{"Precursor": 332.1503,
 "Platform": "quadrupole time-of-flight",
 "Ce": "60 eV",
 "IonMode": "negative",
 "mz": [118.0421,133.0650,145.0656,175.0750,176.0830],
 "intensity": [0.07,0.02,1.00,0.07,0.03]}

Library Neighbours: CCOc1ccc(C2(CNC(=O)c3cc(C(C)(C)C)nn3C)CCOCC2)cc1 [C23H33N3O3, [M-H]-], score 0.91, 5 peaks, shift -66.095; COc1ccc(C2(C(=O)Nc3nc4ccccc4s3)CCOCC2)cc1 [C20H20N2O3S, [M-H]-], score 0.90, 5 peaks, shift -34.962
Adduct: [M-H]-
Formula: C18H23NO5
Smiles: COc1ccc(C2(CNC(=O)C3CC3C(=O)O)CCOCC2)cc1
Name: 2-({[4-(4-methoxyphenyl)oxan-4-yl]methyl}carbamoyl)cyclopropane-1-carboxylic acid
